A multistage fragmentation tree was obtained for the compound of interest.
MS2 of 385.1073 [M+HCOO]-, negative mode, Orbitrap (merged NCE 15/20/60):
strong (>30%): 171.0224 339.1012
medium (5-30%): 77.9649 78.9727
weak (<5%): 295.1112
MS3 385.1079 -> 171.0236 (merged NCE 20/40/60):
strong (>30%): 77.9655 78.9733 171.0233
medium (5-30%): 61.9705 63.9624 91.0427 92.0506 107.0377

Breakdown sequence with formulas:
C16H21N2O7S- -(C10H14O5)-> C6H7N2O2S-
Question: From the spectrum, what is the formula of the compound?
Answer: C15H20N2O5S
Question: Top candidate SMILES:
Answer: CC1(C)CC(CCC(=O)Nc2ccc(S(N)(=O)=O)cc2)C(=O)O1
